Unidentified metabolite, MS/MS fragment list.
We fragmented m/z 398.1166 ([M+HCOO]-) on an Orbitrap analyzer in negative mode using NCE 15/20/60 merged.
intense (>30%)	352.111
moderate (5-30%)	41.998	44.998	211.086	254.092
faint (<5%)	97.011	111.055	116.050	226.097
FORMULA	C19H19N3O2S
SMILES	O=C(Cc1ccsc1)NC1CCN(C(=O)c2ccc3cc[nH]c3c2)C1
